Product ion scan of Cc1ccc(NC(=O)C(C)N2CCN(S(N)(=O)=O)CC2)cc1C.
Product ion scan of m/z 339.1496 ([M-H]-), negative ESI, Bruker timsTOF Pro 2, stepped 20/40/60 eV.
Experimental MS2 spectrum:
strong (>30%): 77.9662 260.1776
medium (5-30%): 120.0820 174.0927 339.1504
Collision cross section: 188.8
